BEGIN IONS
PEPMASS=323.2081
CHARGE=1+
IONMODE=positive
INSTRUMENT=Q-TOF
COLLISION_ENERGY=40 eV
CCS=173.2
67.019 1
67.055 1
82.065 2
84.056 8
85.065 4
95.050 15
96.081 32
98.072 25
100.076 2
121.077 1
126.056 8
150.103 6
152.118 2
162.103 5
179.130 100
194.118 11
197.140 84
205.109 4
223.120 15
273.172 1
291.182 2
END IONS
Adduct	[M+H]+
Formula	C16H26N4O3
Smiles	COC1(CC(=O)N2CCCC(O)(Cc3nncn3C)C2)CCC1
